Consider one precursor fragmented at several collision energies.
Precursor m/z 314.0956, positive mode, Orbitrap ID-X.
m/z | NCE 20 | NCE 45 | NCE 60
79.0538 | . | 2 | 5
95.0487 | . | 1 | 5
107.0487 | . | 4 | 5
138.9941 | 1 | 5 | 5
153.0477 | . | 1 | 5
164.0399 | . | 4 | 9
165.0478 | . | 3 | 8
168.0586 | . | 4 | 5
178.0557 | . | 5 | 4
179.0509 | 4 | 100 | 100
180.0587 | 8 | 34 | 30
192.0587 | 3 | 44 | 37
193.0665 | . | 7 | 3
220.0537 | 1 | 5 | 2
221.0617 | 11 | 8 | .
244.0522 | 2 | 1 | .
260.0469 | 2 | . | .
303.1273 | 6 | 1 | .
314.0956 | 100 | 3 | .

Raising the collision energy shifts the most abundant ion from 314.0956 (C16H16N3O2S+) to 179.0509 (C8H9N3S+).
adduct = [M+H]+
fragments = 221.0617 C10H11N3OS+, 192.0587 C9H10N3S+, 180.0587 C8H10N3S+, 179.0509 C8H9N3S+
formula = C16H15N3O2S
smiles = Cc1cc(C)c2sc(NC(=O)COc3ccccc3)nc2n1
